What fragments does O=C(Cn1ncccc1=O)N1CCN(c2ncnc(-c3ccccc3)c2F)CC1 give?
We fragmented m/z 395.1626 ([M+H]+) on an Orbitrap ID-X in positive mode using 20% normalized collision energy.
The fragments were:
97.0395 3 C4H5N2O+
109.0396 7 C5H5N2O+
137.0344 73 C6H5N2O2+
259.1353 97 C14H16FN4+
395.1623 100 C20H20FN6O2+
